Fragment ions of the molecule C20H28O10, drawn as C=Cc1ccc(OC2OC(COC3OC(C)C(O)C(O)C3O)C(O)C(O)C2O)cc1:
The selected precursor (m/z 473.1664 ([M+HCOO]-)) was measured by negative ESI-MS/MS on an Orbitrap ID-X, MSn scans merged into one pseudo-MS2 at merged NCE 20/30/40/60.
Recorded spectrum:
{55.019, 0.143} (C3H3O-) / {59.014, 0.269} (C2H3O2-) / {101.024, 0.185} (C4H5O3-) / {103.040, 0.148} (C4H7O3-) / {119.050, 1.000} (C8H7O-) / {125.024, 0.312} (C6H5O3-) / {163.061, 0.317} (C6H11O5-) / {307.102, 0.548}
